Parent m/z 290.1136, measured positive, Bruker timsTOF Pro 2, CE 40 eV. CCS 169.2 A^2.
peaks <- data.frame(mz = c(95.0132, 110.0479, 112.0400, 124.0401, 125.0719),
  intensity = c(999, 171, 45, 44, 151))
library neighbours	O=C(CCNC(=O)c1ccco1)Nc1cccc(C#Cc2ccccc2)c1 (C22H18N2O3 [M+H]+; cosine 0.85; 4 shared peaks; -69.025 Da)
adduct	[M+H]+
neutral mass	289.1063
formula	C14H15N3O4
precursor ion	C14H16N3O4+
smiles	COc1ncccc1NC(=O)CCNC(=O)c1ccoc1
